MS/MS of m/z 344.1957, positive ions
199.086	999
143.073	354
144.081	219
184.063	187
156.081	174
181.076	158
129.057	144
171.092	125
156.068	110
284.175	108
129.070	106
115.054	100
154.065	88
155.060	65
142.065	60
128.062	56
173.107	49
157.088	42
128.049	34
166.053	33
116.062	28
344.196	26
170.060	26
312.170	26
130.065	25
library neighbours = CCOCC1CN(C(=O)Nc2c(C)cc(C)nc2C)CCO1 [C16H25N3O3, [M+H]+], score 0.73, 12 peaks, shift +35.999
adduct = [M+H]+
neutral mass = 343.1896
candidate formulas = C19H28ClF2N (+1.7 ppm), C12H30FN5OS2 (+2.5 ppm), C19H25N3O3 (-3.4 ppm); 19 CHNOPSFCl formulas within 5 ppm
formula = C19H25N3O3
precursor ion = C19H26N3O3+
fragments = 199.086 C12H11N2O+, 184.063 C11H8N2O+, 181.076 C12H9N2+, 171.092 C11H11N2+, 156.081 C11H10N+, 144.081 C10H10N+, 143.073 C10H9N+, 129.057 C9H7N+
class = Organic acids and derivatives > Carboxylic acids and derivatives
groups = ester, methoxy, urea, benzene ring, indole
smiles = COC(=O)C(CC(C)C)NC(=O)N1CCc2c([nH]c3ccccc23)C1
instrument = Orbitrap ID-X, MSn scans merged into one pseudo-MS2
collision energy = stepped or merged NCE 20/30/40/60
